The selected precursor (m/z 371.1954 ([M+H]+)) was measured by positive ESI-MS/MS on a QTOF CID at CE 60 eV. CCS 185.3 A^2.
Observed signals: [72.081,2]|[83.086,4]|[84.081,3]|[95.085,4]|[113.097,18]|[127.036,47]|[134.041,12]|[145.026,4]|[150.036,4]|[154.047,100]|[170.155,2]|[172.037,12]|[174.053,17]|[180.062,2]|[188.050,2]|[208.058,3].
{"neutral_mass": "370.1868", "precursor_ion": "C19H26F3N2O2+", "fragments": "174.053 C8H7F3N+; 172.037 C8H5F3N+; 145.026 C7H4F3+; 134.041 C8H5FN+; 127.036 C7H5F2+; 113.097 C7H13O+; 95.085 C7H11+; 83.086 C6H11+", "formula": "C19H25F3N2O2", "rdbe": "7", "groups": "lactam; tertiary amine; benzene ring; trifluoromethyl", "smiles": "CN(CCC1CCOCC1)C1CCN(c2ccccc2C(F)(F)F)C1=O"}
